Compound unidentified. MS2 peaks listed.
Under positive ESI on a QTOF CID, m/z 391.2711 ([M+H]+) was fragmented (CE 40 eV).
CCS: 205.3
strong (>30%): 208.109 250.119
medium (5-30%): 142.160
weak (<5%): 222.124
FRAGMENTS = 250.119 C12H16N3O3+; 208.109 C10H14N3O2+; 142.160 C9H20N+
FORMULA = C21H34N4O3
GROUPS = amide; piperidine; morpholine; pyrimidine
SMILES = C(CC)C1(C)CCCN(C(=O)CCc2c(C)nc(N3CCOCC3)[nH]c2=O)C1
NAME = 6-methyl-5-[3-(3-methyl-3-propylpiperidin-1-yl)-3-oxopropyl]-2-(morpholin-4-yl)-3,4-dihydropyrimidin-4-one
